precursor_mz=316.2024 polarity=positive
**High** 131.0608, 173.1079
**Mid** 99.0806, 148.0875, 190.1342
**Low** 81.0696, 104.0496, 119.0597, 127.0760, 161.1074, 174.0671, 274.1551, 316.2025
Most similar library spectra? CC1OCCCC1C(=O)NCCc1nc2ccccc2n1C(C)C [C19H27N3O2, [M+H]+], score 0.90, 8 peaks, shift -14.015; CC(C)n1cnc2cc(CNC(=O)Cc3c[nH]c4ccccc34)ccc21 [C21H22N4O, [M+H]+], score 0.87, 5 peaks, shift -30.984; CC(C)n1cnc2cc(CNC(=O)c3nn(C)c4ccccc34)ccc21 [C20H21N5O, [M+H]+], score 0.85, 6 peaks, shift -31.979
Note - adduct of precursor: [M+H]+
Possible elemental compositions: C10H27ClFN7O (+0.5 ppm), C11H25N9S (-0.8 ppm), C18H25N3O2 (+1.4 ppm), C16H30NO3P (-3.8 ppm), C8H26FN9OS (-4.4 ppm); 18 CHNOPSFCl formulas within 10 ppm
Empirical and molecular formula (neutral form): C18H25N3O2
Fragment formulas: 173.1079 C11H13N2+, 148.0875 C8H10N3+, 131.0608 C8H7N2+
Give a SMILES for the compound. CC1OCCCC1C(=O)NCc1nc2ccccc2n1C(C)C
Compound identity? 2-methyl-N-{[1-(propan-2-yl)-1H-1,3-benzodiazol-2-yl]methyl}oxane-3-carboxamide
Instrument: Bruker timsTOF Pro 2
Collision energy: 40 eV
CCS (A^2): 176.8
